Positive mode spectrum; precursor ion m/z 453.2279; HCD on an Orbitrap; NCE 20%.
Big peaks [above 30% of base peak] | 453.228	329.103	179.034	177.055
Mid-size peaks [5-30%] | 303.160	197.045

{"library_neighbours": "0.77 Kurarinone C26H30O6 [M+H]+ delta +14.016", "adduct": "[M+H]+", "formula": "C27H32O6", "precursor_ion": "C27H33O6+", "fragments": "329.103 C18H17O6+, 303.160 C18H23O4+, 179.034 C9H7O4+, 177.055 C10H9O3+", "class": "Flavans", "np_class": "Shikimates and Phenylpropanoids / Flavonoids / Flavanones", "smiles": "C=C(C)C(CC=C(C)C)Cc1c(O)cc(OC)c2c1OC(c1ccc(O)cc1OC)CC2=O", "name": "(2S)-2'-methoxykurarinone"}
